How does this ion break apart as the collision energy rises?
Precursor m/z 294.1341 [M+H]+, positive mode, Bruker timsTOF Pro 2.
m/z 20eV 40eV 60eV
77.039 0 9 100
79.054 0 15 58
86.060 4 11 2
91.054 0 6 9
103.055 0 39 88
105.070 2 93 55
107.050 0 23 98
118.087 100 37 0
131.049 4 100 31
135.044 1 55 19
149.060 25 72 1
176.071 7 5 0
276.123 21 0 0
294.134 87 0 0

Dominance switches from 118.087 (C5H12NO2+) to 77.039 (C6H5+) across the collision energy range.
{"formula": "C15H19NO5", "smiles": "COC1COCC1NC(=O)CCc1ccc(C(=O)O)cc1", "name": "rac-4-(2-{[(3R,4R)-4-methoxyoxolan-3-yl]carbamoyl}ethyl)benzoic acid"}
